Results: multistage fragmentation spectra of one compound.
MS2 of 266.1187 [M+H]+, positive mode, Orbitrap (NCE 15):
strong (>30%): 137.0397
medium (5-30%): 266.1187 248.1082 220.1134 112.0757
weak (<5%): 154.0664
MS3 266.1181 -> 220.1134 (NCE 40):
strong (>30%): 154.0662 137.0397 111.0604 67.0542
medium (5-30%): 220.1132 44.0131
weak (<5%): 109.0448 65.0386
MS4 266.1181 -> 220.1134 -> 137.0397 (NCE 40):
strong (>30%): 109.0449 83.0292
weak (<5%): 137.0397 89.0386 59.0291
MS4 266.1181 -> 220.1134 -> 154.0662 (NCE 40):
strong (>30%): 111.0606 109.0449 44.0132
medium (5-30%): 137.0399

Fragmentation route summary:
C14H17FNO3+ -(CH2O2)-> C13H15FNO+ -(C5H9N)-> C8H6FO+
C14H17FNO3+ -(CH2O2)-> C13H15FNO+ -(C5H6)-> C8H9FNO+
{"formula": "C14H16FNO3", "smiles": "Cc1ccc(F)cc1C(=O)NC1CCC(C(=O)O)C1"}
